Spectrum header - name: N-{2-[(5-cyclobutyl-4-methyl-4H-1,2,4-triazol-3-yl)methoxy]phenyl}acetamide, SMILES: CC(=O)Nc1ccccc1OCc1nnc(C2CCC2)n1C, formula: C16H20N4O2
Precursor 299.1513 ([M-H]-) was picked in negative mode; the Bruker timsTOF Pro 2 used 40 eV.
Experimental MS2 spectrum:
big peaks [>30%]: 107.0378; 134.0249 [C7H4NO2-]
mid-size peaks [5-30%]: 229.1096 [C12H13N4O-]
small peaks [<5%]: 149.0496
Collision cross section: 176.3
